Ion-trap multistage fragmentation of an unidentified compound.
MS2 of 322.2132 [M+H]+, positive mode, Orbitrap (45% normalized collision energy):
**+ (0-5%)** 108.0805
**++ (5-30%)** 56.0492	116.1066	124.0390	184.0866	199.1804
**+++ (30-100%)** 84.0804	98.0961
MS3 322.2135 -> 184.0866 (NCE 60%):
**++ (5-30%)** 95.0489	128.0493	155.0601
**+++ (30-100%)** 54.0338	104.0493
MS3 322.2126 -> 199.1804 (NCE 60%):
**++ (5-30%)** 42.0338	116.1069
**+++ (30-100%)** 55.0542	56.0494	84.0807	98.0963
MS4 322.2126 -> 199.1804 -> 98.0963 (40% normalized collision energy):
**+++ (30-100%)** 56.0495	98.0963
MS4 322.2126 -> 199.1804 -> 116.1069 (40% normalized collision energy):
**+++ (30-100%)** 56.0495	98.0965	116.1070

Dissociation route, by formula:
C17H28N3O3+ -(C6H5NO2)-> C11H23N2O+ -(C5H11NO)-> C6H12N+
C17H28N3O3+ -(C6H5NO2)-> C11H23N2O+ -(C5H9N)-> C6H14NO+
Q: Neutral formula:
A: C17H27N3O3
Q: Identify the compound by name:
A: 2-(3-methyl-1,2-oxazol-5-yl)-1-{4-[2-(pyrrolidin-1-yl)ethoxy]piperidin-1-yl}ethan-1-one
Q: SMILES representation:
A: c1(CC(=O)N2CCC(OCCN3CCCC3)CC2)cc(C)no1
